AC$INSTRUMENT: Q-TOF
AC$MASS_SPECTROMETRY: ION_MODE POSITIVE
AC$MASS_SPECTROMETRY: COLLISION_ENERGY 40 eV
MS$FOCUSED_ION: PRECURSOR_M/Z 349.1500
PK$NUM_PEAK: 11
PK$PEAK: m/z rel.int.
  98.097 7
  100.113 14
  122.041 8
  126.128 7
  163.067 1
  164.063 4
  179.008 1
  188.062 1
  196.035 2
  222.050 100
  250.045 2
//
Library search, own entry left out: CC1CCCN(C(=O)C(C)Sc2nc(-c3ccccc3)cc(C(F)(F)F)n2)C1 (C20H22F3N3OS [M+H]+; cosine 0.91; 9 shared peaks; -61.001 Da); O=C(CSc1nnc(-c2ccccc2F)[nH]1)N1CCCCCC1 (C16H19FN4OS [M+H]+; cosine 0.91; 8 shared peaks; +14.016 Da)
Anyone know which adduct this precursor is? [M+H]+
Which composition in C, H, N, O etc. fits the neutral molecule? C17H21FN4OS
Parent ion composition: C17H22FN4OS+
Assign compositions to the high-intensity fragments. 222.050 C10H9FN3S+; 126.128 C8H16N+; 100.113 C6H14N+
Compound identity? 2-{[3-(2-fluorophenyl)-1H-1,2,4-triazol-5-yl]sulfanyl}-1-(4-methylpiperidin-1-yl)propan-1-one
Give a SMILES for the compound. CC1CCN(C(=O)C(C)Sc2nc(-c3ccccc3F)n[nH]2)CC1
